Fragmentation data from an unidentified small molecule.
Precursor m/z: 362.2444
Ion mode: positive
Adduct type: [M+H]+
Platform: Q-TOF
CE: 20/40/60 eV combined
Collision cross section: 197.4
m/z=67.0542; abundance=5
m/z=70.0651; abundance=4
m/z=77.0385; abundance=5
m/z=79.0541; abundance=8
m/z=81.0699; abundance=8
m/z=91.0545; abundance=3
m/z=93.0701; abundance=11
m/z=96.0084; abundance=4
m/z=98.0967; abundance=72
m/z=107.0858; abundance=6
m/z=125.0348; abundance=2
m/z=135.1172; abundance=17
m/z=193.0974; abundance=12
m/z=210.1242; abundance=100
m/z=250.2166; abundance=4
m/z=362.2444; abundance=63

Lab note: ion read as [M+H]+, so M = 362.2444 - 1.0073 = 361.2371 Da.
Formula: C20H31N3O3, +1.6 ppm, RDBE 7 (one of 20 candidates at 10 ppm).
Explaining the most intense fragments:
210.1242 C10H16N3O2+, loss of C10H16O
193.0974 C10H13N2O2+, loss of C10H19NO
135.1172 C10H15+, loss of C10H17N3O3
98.0967 C6H12N+, loss of C14H20N2O3
93.0701 C7H9+, loss of C13H23N3O3
81.0699 C6H9+, loss of C14H23N3O3
79.0541 C6H7+, loss of C14H25N3O3
Explained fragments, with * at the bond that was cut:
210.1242 *N1CCCC(NC(=O)c2ccon2)C1C
193.0974 *CCCC(NC(=O)c1ccon1)C(*)C
98.0967 *C1CCCN(*)C1C
81.0699 *C1CCCCC1
Name: N-[1-(4-cyclohexylbutanoyl)-2-methylpiperidin-3-yl]-1,2-oxazole-3-carboxamide; Formula: C20H31N3O3; SMILES: CC1C(NC(=O)c2ccon2)CCCN1C(=O)CCCC1CCCCC1
